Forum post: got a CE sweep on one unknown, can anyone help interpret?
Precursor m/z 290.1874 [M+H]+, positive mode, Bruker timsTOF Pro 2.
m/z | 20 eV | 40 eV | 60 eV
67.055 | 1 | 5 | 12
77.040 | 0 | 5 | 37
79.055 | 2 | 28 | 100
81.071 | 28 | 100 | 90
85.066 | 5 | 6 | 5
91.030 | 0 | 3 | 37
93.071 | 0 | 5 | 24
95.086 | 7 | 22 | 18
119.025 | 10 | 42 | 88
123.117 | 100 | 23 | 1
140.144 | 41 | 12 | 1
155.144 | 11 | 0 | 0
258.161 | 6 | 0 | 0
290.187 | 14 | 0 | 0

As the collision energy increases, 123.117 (C9H15+) gives way to 79.055 (C6H7+) as the dominant ion.
FRAGMENTS: 155.144 C10H19O+; 140.144 C9H18N+; 123.117 C9H15+; 119.025 C6H3N2O+; 95.086 C7H11+; 93.071 C7H9+; 91.030 C5H3N2+; 81.071 C6H9+
FORMULA: C16H23N3O2
SMILES: CCC1(CC)C(NC(=O)c2c[nH]c(C#N)c2)C(C)C1OC
